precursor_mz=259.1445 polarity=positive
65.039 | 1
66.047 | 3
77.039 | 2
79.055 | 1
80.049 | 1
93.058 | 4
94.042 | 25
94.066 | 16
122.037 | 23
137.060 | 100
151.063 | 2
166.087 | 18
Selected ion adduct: [M+H]+. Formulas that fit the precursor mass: C15H18N2O2 (+1.5 ppm), C10H21F3N2S (-2.1 ppm), C12H22ClF3 (+3.9 ppm), C10H18F4N2O (+6.6 ppm), C8H15FN8O (+7.5 ppm); 13 CHNOPSFCl formulas within 10 ppm. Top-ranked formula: C15H18N2O2. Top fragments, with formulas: 166.087 C9H12NO2+; 137.060 C8H9O2+; 122.037 C7H6O2+; 94.066 C6H8N+; 94.042 C6H6O+; 93.058 C6H7N+; 66.047 C5H6+. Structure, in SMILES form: COc1ccc(CN(C)Cc2cccnc2)cc1O. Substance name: 2-methoxy-5-({methyl[(pyridin-3-yl)methyl]amino}methyl)phenol. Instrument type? Bruker timsTOF Pro 2. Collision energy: 20/40/60 eV combined. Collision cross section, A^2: 161.0.
